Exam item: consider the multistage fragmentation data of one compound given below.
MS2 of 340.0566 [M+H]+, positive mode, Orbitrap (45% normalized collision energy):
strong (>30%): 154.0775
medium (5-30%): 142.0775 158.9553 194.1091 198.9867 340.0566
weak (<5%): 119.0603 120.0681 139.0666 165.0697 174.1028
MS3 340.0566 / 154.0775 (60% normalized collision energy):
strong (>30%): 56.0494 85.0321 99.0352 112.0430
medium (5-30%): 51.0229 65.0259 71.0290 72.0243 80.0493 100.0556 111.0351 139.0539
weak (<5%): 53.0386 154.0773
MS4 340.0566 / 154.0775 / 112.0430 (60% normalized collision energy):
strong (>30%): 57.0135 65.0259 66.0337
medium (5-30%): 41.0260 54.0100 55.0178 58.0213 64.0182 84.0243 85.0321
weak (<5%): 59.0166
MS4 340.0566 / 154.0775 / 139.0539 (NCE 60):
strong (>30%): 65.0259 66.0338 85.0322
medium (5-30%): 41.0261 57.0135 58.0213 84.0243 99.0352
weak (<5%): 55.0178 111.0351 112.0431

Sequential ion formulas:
C13H16BrFN5+, minus C6H7BrN2 gives C7H9FN3+, minus C2H4N gives C5H5FN2+
C13H16BrFN5+, minus C6H7BrN2 gives C7H9FN3+, minus CH3 gives C6H6FN3+
Best-fit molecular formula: C13H15BrFN5. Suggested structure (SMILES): CCc1ncnc(N2CC(Cn3cc(Br)cn3)C2)c1F.
